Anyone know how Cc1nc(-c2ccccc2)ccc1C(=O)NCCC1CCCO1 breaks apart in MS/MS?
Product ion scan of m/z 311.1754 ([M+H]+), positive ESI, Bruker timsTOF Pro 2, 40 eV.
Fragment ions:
196.0763 (rel. 1000) C13H10NO+
168.0815 (rel. 815) C12H10N+
141.0709 (rel. 99)
311.1751 (rel. 63) C19H23N2O2+
167.0736 (rel. 60) C12H9N+
198.0898 (rel. 56)
170.0956 (rel. 40) C12H12N+
CCS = 181.5
